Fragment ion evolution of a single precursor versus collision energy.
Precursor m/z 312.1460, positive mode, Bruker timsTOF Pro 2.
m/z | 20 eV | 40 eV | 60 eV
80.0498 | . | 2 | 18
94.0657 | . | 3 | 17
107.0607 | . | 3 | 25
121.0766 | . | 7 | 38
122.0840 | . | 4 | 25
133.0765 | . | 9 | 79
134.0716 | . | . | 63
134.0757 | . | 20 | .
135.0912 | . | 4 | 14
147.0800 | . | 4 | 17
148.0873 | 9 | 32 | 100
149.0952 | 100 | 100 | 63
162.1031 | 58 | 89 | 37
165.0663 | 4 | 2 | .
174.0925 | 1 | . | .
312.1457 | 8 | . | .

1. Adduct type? [M+H]+
2. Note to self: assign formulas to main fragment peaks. 162.1031 C9H12N3+, 148.0873 C8H10N3+, 135.0912 C8H11N2+, 134.0716 C7H8N3+, 133.0765 C8H9N2+, 122.0840 C7H10N2+, 121.0766 C7H9N2+, 107.0607 C6H7N2+
3. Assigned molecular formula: C16H17N5O2
4. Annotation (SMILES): Cc1ncc2c(n1)CN(Cc1nnc(-c3occc3C)o1)CC2
